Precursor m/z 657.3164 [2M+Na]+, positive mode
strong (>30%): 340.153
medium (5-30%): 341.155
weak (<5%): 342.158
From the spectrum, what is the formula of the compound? C18H23NO4. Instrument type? Bruker timsTOF Pro 2. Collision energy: 60 eV. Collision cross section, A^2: 266.1.
